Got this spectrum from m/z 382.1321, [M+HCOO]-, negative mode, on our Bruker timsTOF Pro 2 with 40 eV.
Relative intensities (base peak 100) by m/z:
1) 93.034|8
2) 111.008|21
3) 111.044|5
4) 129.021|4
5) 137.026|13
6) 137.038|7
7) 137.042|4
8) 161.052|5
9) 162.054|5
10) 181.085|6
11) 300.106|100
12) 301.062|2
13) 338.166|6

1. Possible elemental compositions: C9H22ClF2N5O4 (+3.1 ppm), C17H20FNO5 (+4.0 ppm), C18H19N5S (-6.6 ppm), C12H18F3N5O3 (-6.8 ppm); 49 CHNOPSFCl formulas within 10 ppm
2. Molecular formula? C17H20FNO5
3. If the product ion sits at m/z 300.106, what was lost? CH6O4
4. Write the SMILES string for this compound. O=C(C1=CC(O)C(O)C(O)C1)N1CCOC(c2cccc(F)c2)C1
